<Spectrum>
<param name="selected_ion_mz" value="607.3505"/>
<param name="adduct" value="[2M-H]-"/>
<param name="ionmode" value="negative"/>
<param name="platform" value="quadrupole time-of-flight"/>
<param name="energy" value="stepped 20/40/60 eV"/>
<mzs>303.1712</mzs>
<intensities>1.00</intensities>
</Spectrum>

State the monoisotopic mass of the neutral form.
304.1787
Q: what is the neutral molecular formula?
C17H24N2O3
